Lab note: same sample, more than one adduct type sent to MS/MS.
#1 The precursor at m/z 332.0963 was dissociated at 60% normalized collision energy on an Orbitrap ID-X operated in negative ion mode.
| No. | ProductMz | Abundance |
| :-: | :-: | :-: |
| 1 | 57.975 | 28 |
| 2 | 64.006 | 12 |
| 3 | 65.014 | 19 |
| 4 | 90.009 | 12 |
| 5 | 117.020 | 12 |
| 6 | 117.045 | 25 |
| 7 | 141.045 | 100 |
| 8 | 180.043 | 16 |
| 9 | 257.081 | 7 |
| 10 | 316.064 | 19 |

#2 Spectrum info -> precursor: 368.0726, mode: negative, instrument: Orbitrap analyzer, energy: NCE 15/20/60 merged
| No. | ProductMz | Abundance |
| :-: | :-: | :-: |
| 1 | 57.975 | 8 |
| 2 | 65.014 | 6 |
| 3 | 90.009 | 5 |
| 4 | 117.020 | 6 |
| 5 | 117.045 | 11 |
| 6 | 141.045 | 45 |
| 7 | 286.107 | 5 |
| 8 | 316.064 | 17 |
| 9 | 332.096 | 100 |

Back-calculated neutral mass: 333.1036 from 332.0963 as [M-H]-, 333.1032 from 368.0726 as [M+Cl]-.
formula: C18H15N5S
fragments: from the [M-H]- precursor, 316.064 C17H10N5S-
smiles: CSc1nc(Nc2ccccc2)c2cnn(-c3ccccc3)c2n1
